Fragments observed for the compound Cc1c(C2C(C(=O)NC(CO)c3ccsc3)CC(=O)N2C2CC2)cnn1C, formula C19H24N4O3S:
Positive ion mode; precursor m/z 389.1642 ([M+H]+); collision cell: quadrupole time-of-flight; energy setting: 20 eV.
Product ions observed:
96.081 0.05 | 124.076 0.32 | 127.022 0.06 | 135.092 0.07 | 163.087 0.06 | 164.119 0.03 | 167.082 0.04 | 178.098 0.03 | 206.093 0.21 | 218.129 0.06 | 220.145 0.21 | 246.124 1.00 | 249.106 0.02 | 293.096 0.22 | 332.107 0.13.
Ion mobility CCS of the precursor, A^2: 192.1
